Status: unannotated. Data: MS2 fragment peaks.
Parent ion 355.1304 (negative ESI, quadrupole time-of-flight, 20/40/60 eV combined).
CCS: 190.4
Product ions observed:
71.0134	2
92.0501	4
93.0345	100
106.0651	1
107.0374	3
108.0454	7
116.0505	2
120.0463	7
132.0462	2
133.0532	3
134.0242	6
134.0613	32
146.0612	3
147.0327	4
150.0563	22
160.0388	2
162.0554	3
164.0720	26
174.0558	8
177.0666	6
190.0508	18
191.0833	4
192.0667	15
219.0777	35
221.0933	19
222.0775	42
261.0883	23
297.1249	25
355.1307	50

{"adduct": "[M-H]-", "formula": "C19H20N2O5", "smiles": "O=C(COc1ccccc1)NCC(=O)Nc1ccc2c(c1)OCCCO2"}
